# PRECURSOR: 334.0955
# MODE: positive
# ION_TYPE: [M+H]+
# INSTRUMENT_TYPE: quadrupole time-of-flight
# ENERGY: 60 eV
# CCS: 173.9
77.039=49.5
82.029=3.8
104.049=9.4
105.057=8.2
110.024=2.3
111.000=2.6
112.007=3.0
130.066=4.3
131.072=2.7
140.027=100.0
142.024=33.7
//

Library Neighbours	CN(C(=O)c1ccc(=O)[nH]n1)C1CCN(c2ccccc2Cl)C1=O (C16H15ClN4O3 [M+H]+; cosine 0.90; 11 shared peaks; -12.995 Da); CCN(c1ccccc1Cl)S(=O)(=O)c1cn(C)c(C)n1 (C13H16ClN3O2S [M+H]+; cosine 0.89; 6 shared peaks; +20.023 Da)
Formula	C16H16ClN3O3
Precursor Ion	C16H17ClN3O3+
Smiles	Cc1cc(C(=O)N(C)C2CCN(c3ccccc3Cl)C2=O)on1
